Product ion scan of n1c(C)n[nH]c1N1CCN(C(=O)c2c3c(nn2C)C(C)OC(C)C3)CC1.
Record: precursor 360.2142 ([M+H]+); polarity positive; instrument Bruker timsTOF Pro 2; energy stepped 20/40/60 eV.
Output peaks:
moderate: 80.050,121.076,175.087,177.103,342.204. major: 149.072,193.098,360.215.
CCS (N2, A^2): 194.8
